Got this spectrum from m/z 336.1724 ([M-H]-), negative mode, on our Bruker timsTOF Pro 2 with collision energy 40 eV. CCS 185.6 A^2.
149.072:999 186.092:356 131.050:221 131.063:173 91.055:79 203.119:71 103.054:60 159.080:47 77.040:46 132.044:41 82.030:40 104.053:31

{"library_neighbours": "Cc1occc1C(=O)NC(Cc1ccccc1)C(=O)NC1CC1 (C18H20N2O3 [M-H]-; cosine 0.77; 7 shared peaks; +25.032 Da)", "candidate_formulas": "C20H23N3O2 (+1.9 ppm), C12H27N5O4S (+3.9 ppm), C16H29ClFNO3 (-6.9 ppm); 29 CHNOPSFCl formulas within 10 ppm", "formula": "C20H23N3O2", "fragments": "203.119 C12H15N2O-; 186.092 C12H12NO-; 149.072 C8H9N2O-; 131.063 C8H7N2-; 131.050 C9H7O-; 103.054 C8H7-; 91.055 C7H7-; 77.040 C6H5-", "smiles": "c1cccc(CC(NC(=O)CCc2ccncc2)C(=O)NC2CC2)c1"}
